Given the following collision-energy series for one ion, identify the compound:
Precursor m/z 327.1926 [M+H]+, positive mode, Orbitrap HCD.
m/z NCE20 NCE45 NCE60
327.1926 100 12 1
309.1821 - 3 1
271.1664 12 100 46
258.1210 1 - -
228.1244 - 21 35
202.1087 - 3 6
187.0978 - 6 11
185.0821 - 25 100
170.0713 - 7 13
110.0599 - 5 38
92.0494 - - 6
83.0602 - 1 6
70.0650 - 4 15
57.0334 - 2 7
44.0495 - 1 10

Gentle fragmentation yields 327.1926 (C17H23N6O+) as the main ion, while stronger fragmentation makes 185.0821 (C10H9N4+) the main ion.
Formula: C17H22N6O
Smiles: CCC(=O)N1CCN(c2ccc(Nc3cccc(C)n3)nn2)CC1
